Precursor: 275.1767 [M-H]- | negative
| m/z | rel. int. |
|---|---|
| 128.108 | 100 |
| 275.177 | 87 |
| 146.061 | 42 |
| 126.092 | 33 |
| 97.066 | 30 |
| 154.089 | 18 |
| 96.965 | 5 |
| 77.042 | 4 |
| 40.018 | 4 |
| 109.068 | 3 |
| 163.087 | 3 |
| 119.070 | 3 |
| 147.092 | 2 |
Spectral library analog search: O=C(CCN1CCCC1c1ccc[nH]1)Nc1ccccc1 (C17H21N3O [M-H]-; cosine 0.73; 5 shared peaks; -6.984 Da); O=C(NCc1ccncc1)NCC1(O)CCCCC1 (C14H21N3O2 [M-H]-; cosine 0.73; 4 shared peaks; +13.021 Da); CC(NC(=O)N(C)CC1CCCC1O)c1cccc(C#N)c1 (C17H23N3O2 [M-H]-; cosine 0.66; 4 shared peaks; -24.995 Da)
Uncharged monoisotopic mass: 276.1838
Molecular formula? C16H24N2O2
What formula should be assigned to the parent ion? C16H23N2O2-
Interpreted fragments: 146.061 C9H8NO-; 128.108 C7H14NO-; 126.092 C7H12NO-
Resolved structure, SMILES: C1CCCC(CNC(=O)NC(C)c2ccccc2)C1O
Which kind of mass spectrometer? Bruker timsTOF Pro 2
CE: 20 eV
Collision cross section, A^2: 170.5
